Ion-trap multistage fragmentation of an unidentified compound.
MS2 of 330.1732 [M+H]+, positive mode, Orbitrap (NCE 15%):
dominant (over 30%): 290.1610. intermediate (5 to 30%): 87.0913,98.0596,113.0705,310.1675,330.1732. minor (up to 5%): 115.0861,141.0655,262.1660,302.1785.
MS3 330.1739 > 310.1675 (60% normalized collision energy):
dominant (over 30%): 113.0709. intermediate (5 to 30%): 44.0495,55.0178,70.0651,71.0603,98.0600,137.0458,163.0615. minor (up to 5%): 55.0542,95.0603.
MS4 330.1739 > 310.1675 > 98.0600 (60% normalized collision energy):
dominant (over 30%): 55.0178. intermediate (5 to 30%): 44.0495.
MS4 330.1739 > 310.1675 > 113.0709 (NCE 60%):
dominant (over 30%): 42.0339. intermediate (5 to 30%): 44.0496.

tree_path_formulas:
C14H22F2N5O2+ -(FH)-> C14H21FN5O2+ -(C9H13FN4O)-> C5H8NO+
C14H22F2N5O2+ -(FH)-> C14H21FN5O2+ -(C9H12FN3O)-> C5H9N2O+
Question: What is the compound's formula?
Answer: C14H21F2N5O2
Question: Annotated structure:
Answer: CC(C)Cn1ncc(NC(=O)N2CCNC(=O)C2C)c1C(F)F
